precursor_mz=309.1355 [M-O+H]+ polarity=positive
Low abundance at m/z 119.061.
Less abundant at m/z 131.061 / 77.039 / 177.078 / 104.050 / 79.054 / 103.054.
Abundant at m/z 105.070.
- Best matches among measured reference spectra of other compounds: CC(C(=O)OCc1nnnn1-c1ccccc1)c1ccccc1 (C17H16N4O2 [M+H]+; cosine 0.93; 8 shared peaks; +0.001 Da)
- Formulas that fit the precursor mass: C12H19F3N4OS (-0.1 ppm), C16H21ClN2O3 (-2.9 ppm), C11H18F2N4O5 (-4.3 ppm), C9H21ClN8OS (-5.0 ppm), C14H22F2O4S (+7.6 ppm); 48 CHNOPSFCl formulas within 10 ppm
- Elemental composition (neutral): C16H21ClN2O3
- Composition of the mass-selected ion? C16H22ClN2O2+
- Fragment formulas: 105.070 C8H9+; 104.050 C7H6N+; 103.054 C8H7+; 79.054 C6H7+; 77.039 C6H5+
- Key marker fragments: 77.039 = phenyl
- Report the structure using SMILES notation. Cc1cc(C)c(NC(=O)CN2CCCC2(C)C(=O)O)c(Cl)c1
- Instrument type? Bruker timsTOF Pro 2
- CE: 40 eV
- Collision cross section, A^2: 167.6
